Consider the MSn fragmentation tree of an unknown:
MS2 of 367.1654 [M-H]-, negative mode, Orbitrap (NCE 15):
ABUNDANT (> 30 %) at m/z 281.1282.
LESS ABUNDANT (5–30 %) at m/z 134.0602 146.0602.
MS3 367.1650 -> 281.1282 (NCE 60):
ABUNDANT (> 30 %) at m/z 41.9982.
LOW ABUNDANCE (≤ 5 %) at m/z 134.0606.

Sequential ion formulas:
C21H23N2O4- -(C4H6O2)-> C17H17N2O2-
What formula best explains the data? C21H24N2O4. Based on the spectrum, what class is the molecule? Peptidomimetics / Hybrid peptides. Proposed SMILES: COC(=O)CCNC(=O)C(Cc1ccccc1)NC(=O)c1ccc(C)cc1.
